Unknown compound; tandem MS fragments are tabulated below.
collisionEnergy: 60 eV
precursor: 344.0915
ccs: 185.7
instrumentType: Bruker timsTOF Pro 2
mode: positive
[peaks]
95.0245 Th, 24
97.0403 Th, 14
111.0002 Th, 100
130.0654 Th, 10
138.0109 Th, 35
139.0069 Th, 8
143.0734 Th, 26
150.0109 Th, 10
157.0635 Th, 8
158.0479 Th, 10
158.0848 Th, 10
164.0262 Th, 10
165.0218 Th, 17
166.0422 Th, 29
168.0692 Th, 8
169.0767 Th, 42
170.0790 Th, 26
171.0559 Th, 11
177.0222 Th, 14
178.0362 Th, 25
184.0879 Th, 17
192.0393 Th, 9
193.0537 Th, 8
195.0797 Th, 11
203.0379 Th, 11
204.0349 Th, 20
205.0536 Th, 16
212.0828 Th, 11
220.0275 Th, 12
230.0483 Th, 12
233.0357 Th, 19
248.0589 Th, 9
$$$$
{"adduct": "[M+H]+", "formula": "C16H14ClN5O2", "smiles": "CCc1c(NC(=O)c2ccc(=O)[nH]n2)cnn1-c1cccc(Cl)c1"}
